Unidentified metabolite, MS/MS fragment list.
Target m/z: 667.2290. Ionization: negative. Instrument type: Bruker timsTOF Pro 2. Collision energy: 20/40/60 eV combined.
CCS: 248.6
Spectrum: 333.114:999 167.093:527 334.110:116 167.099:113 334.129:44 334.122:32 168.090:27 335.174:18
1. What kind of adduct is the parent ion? [2M-H]-
2. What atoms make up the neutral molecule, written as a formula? C16H19ClN4O2
3. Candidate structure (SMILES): O=C(CCc1ccc(Cl)cc1)N1CCCC(c2nc(=O)[nH][nH]2)C1
4. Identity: 5-{1-[3-(4-chlorophenyl)propanoyl]piperidin-3-yl}-2,3-dihydro-1H-1,2,4-triazol-3-one
